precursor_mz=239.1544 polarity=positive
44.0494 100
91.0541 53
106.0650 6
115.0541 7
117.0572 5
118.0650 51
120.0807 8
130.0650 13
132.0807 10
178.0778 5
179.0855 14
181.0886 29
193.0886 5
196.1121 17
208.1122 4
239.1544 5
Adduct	[M+H]+
Formula	C16H18N2
Fragments	196.1121 C14H14N+, 181.0886 C13H11N+, 179.0855 C14H11+, 132.0807 C9H10N+, 130.0650 C9H8N+, 118.0650 C8H8N+, 91.0541 C7H7+, 44.0494 C2H6N+
Diagnostic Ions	91.0541 = benzyl/tropylium
Smiles	C1c2c(N)cccc2C(c2ccccc2)CN1C
Name	Nomifensine
Instrument	Orbitrap ID-X
Collision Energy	NCE 45%
